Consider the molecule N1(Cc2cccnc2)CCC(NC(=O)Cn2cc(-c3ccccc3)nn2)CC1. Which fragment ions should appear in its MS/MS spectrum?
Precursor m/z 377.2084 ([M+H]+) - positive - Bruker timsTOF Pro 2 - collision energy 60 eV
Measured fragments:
m/z	norm. int. %	label
92.0504	100.0	C6H6N+
93.0579	49.5	C6H7N+
82.0659	32.6	C5H8N+
94.0659	21.5	C6H8N+
107.0611	15.4	C6H7N2+
173.1084	11.5	C11H13N2+
80.0501	7.8	C5H6N+
121.0774	6.8	C7H9N2+
119.0614	4.8	C7H7N2+
106.0657	4.5	C7H8N+
146.0975	4.5	C10H12N+
118.0656	4.4	C8H8N+
